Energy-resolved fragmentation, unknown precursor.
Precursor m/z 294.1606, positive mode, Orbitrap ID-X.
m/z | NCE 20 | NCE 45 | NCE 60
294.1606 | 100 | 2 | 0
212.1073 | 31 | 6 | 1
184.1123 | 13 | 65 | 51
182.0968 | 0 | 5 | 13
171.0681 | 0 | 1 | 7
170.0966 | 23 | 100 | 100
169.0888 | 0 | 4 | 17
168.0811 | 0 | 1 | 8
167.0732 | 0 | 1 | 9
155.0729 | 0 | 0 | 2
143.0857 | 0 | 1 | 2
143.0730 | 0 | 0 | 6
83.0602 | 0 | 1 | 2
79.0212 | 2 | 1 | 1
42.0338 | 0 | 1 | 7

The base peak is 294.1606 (C18H20N3O+) when the collision energy is low and 170.0966 (C12H12N+) when it is high.
Question: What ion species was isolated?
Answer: [M+H]+
Question: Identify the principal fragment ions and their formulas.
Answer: 212.1073 C14H14NO+; 184.1123 C13H14N+; 182.0968 C13H12N+; 170.0966 C12H12N+; 169.0888 C12H11N+
Question: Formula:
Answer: C18H19N3O
Question: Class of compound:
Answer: Indoles and derivatives / Carbazoles
Question: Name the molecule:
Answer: ondansetron
Question: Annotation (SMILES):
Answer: Cc1nccn1CC1CCc2c(c3ccccc3n2C)C1=O
